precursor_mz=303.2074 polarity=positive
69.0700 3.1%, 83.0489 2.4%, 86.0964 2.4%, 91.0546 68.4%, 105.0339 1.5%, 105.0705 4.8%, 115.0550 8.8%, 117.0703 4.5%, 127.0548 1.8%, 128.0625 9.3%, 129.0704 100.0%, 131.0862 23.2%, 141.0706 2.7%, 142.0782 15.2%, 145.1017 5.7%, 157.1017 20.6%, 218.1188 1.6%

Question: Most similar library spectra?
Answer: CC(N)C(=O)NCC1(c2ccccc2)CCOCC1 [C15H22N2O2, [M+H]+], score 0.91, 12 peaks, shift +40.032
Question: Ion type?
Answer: [M+H]+
Question: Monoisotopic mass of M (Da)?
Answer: 302.1994
Question: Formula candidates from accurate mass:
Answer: C11H26N8S (0.0 ppm), C18H26N2O2 (+2.3 ppm), C8H24F2N8O2 (+3.6 ppm), C17H31ClO2 (-3.8 ppm), C11H23FN8O (+7.4 ppm); 11 CHNOPSFCl formulas within 10 ppm
Question: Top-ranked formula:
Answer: C18H26N2O2
Question: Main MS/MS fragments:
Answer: 157.1017 C12H13+; 142.0782 C11H10+; 131.0862 C10H11+; 129.0704 C10H9+; 91.0546 C7H7+
Question: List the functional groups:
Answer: urea, benzene ring
Question: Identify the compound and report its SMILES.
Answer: O=C(NCC1CCC1)NCC1(c2ccccc2)CCOCC1
Question: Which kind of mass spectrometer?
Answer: Bruker timsTOF Pro 2
Question: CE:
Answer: 40 eV
Question: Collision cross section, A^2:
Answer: 175.1
